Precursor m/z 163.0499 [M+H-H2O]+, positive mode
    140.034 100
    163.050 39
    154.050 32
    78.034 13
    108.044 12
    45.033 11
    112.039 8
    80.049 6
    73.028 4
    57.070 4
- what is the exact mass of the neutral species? 180.0535
- Formulas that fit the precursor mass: C6H10F2N2S (-0.5 ppm), C8H8N2O3 (-1.7 ppm)
- So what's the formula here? C8H8N2O3
- Annotate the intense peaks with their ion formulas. 108.044 C6H6NO+, 80.049 C5H6N+, 78.034 C5H4N+
- Which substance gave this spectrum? 6-(methylcarbamoyl)pyridine-3-carboxylic acid
- Which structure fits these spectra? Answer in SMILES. C(=O)(NC)c1ccc(C(=O)O)cn1
- Which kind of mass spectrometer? Orbitrap ID-X
- Energy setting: 30% (normalized)
